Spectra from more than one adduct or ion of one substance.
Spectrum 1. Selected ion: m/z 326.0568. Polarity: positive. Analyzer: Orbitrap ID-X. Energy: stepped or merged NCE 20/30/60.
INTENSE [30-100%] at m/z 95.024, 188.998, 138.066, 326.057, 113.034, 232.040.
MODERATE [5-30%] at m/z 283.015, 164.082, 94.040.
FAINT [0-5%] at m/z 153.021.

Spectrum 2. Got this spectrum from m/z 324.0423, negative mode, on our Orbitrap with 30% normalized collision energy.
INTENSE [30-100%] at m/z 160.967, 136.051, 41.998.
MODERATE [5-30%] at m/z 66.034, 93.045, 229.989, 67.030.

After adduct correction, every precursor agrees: 325.0495 from 326.0568 as [M+H]+; 325.0496 from 324.0423 as [M-H]-.
Formula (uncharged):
C13H13Cl2N5O
Annotate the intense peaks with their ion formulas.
from the [M+H]+ precursor, 283.015 C11H9Cl2N4O+; 232.040 C9H12Cl2N3+; 188.998 C7H7Cl2N2+; 138.066 C6H8N3O+; 95.024 C4H3N2O+
Annotation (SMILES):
O=C(c1ccn[nH]1)N1CCN(c2ncc(Cl)cc2Cl)CC1
